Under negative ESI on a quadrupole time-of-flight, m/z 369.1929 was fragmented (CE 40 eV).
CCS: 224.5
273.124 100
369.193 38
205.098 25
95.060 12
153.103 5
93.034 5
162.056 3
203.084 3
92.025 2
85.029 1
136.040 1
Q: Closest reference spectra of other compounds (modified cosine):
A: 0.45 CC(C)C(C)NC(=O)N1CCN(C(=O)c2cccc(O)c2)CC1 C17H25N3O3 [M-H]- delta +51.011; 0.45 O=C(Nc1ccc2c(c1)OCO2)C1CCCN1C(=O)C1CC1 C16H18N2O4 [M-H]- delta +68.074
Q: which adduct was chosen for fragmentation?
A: [M-H]-
Q: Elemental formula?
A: C20H26N4O3
Q: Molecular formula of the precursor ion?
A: C20H25N4O3-
Q: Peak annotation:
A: 273.124 C15H17N2O3-; 205.098 C11H13N2O2-; 95.060 C5H7N2-
Q: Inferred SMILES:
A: Cc1cc(C)n(C(C)CC(=O)N2CCN(C(=O)c3ccc(O)cc3)CC2)n1
Q: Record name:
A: 3-(3,5-dimethyl-1H-pyrazol-1-yl)-1-[4-(4-hydroxybenzoyl)piperazin-1-yl]butan-1-one
